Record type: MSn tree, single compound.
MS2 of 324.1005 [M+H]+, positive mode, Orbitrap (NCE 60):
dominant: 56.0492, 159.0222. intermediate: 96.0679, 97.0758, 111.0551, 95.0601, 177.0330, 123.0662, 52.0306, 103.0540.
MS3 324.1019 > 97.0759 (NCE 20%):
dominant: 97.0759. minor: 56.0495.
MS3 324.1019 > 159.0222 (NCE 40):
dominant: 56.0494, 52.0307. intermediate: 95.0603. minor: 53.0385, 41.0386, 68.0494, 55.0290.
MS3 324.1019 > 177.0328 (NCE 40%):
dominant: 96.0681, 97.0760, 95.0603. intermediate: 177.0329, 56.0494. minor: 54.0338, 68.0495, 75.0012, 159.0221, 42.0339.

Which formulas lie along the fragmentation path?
C14H18N3O4S+ -(C9H9NO4S)-> C5H9N2+
C14H18N3O4S+ -(C9H11NO2)-> C5H7N2O2S+
Question: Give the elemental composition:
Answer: C14H17N3O4S
Question: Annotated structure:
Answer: Cc1c(S(=O)(=O)NCC(C(=O)O)c2ccccc2)cnn1C
